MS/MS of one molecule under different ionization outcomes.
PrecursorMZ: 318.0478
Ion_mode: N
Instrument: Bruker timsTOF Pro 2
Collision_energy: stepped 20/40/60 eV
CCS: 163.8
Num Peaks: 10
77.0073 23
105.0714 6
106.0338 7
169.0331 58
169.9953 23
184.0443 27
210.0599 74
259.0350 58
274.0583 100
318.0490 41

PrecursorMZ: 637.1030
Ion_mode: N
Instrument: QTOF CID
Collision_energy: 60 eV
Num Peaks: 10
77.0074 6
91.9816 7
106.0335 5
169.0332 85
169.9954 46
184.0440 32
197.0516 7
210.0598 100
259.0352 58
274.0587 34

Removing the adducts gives 319.0551 from 318.0478 as [M-H]-, 319.0551 from 637.1030 as [2M-H]-.
- Molecular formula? C12H17NO5S2
- Exercise: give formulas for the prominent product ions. from the [M-H]- precursor, 274.0583 C11H16NO3S2-; 259.0350 C10H13NO3S2-; 210.0599 C10H12NO2S-; 184.0443 C8H10NO2S-; 169.0331 C8H9O2S-
- Predicted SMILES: Cc1ccc(S(=O)(=O)NCCS(C)=O)c(C)c1C(=O)O
